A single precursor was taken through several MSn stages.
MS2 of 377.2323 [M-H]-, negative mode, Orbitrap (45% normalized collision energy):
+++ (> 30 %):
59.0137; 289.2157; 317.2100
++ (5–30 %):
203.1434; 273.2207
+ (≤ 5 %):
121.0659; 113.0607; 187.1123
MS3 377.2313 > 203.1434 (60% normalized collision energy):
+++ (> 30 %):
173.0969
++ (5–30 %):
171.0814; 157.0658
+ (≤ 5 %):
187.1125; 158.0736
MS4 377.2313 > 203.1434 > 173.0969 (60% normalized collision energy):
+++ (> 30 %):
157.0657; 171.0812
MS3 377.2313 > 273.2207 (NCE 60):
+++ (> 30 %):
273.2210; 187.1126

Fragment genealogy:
C22H33O5- -(C8H14O4)-> C14H19O- -(C2H6)-> C12H13O-
C22H33O5- -(C3H4O4)-> C19H29O-
{"formula": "C22H34O5", "class": "Lipids and lipid-like molecules > Prenol lipids > Diterpenoids", "smiles": "CC(=O)OCC1=CC(=O)CC2C1(C)CCC(C)C2(C)CCC(C)CC(=O)O"}
